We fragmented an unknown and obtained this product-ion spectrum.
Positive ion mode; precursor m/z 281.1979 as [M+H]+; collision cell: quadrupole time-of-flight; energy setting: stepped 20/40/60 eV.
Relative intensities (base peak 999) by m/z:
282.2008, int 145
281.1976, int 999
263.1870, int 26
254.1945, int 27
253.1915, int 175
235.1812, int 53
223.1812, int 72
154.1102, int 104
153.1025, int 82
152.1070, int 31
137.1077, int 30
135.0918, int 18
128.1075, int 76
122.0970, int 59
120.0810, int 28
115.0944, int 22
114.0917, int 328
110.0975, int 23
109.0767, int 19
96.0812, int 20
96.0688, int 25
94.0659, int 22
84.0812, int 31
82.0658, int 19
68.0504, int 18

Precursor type [M+H]+; M(neutral) = 281.1979 - 1.0073 = 280.1906 Da.
Accurate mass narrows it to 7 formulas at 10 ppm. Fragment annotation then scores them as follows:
C11H25FN4O3 -1.6 ppm, 30%
C14H24N4O2 +2.5 ppm, 81%
C12H29N2O3P -3.4 ppm, 35%
Fragments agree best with C14H24N4O2, which has 5 rings plus double bonds and a +2.5 ppm error.
Annotated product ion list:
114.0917 C6H12NO+, loss of C8H13N3O
84.0812 C5H10N+, loss of C9H15N3O2; tetrahydropyridinium (piperidine type)
Structural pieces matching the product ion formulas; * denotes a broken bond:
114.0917 *CN1CCC(O)CC1
84.0812 *C1CCN(*)CC1
Spectrum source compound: CCC1(Cn2cc(CN3CCC(O)CC3)nn2)COC1, C14H24N4O2.
